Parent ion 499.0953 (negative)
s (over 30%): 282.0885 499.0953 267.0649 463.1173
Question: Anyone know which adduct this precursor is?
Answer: [M+Cl]-
Question: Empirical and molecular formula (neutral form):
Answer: C24H21ClN4O4
Question: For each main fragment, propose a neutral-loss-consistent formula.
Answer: 463.1173 C24H20ClN4O4-, 282.0885 C15H12N3O3-
Question: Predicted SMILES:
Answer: COc1ccc(Cn2c(=O)c3ncccc3n(CC(=O)NCc3ccccc3Cl)c2=O)cc1
Question: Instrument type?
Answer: Orbitrap ID-X
Question: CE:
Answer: stepped or merged NCE 15/20/60
